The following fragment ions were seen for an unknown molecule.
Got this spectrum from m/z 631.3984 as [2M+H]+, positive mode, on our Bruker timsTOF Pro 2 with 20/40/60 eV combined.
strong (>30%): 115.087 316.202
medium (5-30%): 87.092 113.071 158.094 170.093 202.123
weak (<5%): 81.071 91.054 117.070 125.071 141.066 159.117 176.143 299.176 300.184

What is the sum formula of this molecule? C18H25N3O2. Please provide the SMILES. O=C1CN(C(=O)NCCC2CC2Cc2ccccc2)CCCN1.
